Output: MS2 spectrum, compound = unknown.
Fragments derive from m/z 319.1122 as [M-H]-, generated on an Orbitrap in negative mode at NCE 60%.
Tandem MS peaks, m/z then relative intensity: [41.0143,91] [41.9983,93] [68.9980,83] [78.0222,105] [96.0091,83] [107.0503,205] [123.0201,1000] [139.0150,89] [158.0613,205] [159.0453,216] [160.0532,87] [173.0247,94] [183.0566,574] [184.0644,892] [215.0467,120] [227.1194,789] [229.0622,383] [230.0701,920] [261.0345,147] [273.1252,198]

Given [M-H]-, one obtains M = 319.1122 + 1.0073 = 320.1195 Da.
Tolerance 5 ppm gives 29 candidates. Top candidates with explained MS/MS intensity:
C16H20N2O3S 0.0 ppm, 100%
C10H21N6O2PS +3.3 ppm, 69%
C11H15F3N6O2 -4.3 ppm, 60%
C9H17FN8O2S +4.9 ppm, 71%
Anyone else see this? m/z 273.1252 fits C15H17N2O3- from C16H20N2O3S but nothing from C9H17FN8O2S.
Result: C16H20N2O3S explains the most MS/MS signal at 0.0 ppm, RDBE 8.
Explained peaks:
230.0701 C12H10N2O3-, loss of C4H9S
227.1194 C14H15N2O-, loss of C2H4O2S
184.0644 C11H8N2O-, loss of C5H11O2S
183.0566 C11H7N2O-, loss of C5H12O2S
123.0201 C5H3N2O2-, loss of C11H16OS
Possible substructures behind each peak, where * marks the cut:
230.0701 *Oc1ccc(Cc2c(O)nc(*)[nH]c2=O)cc1C
123.0201 *Cc1c(O)nc(*)[nH]c1=O
The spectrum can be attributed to 5-(3-methyl-4-propoxybenzyl)-2-(methylsulfanyl)-4,6-pyrimidinediol, C16H20N2O3S, CCCOc1ccc(Cc2c(O)nc(SC)[nH]c2=O)cc1C.
